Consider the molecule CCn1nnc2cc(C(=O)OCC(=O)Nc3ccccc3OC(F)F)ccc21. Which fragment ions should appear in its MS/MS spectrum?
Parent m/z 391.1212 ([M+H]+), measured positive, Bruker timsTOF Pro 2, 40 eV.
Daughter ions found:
DOMINANT (over 30%)	118.0290 [C7H4NO+]	164.0460 [C7H6N3O2+]	174.0666 [C9H8N3O+]	192.0772 [C9H10N3O2+]
INTERMEDIATE (5 to 30%)	90.0343 [C6H4N+]	91.0549	117.0579	120.0447 [C7H6NO+]	132.0450	146.0353 [C7H4N3O+]
MINOR (up to 5%)	224.0470
